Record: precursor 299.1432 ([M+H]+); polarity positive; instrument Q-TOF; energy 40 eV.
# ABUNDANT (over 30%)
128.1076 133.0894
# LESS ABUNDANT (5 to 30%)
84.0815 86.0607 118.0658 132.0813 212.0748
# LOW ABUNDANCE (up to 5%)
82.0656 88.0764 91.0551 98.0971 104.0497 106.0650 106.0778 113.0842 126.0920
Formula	C14H22N2O3S
Groups	tertiary amine; aniline nitrogen; benzene ring; morpholine
Smiles	CC(CN1CCOCC1)Nc1ccc(S(C)(=O)=O)cc1
